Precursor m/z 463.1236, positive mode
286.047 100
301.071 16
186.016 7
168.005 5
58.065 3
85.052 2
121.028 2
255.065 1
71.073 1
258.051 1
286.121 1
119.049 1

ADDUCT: [M+H]+
FORMULA: C22H22O11
FRAGMENTS: 301.071 C16H13O6+, 286.047 C15H10O6+
CLASS: Phenylpropanoids and polyketides > Flavonoids > Flavonoid glycosides
NP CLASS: Shikimates and Phenylpropanoids; Flavonoids; Flavones
SMILES: COc1c(OC2OC(CO)C(O)C(O)C2O)cc2oc(-c3ccc(O)cc3)cc(=O)c2c1O
NAME: Homoplantaginin
REPORTED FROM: Salvia rosmarinus, Scutellaria albida, Salvia officinalis, Eriocaulon buergerianum and others
INSTRUMENT: Orbitrap ID-X
COLLISION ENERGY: NCE 60%
